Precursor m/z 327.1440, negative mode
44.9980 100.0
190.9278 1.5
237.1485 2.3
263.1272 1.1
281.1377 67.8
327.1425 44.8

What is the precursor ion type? [M+HCOO]-
What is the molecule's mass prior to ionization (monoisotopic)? 282.1467
Elemental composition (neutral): C15H22O5
Formula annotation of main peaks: 281.1377 C15H21O5-; 44.9980 CHO2-
Predicted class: Prenol lipids / Terpene lactones
Pathway/superclass/class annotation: Terpenoids > Sesquiterpenoids
Identify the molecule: Lactarorufin B
Write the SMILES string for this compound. CC1(CO)CC2C(O)C3=C(CC(C)(O)C2C1)C(=O)OC3
Instrument: Orbitrap ID-X
Energy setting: 15% (normalized)
